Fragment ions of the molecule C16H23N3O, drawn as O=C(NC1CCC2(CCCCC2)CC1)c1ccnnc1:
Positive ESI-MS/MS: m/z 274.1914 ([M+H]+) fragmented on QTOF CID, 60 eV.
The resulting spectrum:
ms2 = [(67.055, 5, "C5H7+"), (79.030, 21, "C4H3N2+"), (79.055, 6, "C6H7+"), (80.014, 3), (81.045, 100, "C4H5N2+"), (82.029, 6, "C4H4NO+"), (91.055, 3, "C7H7+"), (93.071, 3, "C7H9+"), (95.086, 9, "C7H11+"), (96.056, 8, "C4H6N3+"), (97.040, 8), (107.024, 17, "C5H3N2O+"), (107.086, 3, "C8H11+"), (109.040, 6, "C5H5N2O+"), (109.101, 2, "C8H13+"), (124.051, 33, "C5H6N3O+"), (166.159, 4, "C11H20N+")]
CCS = 180.8
